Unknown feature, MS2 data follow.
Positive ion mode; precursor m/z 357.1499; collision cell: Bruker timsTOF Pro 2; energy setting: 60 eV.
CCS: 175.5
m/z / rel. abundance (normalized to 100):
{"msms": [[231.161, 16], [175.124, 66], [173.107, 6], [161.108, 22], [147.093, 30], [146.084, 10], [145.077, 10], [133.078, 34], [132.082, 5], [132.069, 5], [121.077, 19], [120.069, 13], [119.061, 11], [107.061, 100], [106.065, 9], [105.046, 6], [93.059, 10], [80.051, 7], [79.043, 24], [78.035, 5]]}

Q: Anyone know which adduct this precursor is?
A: [M+H]+
Q: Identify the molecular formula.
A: C17H20N6OS
Q: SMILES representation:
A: CN(CC1CCN(c2ccncc2)CC1)c1nnc(-c2ccon2)s1
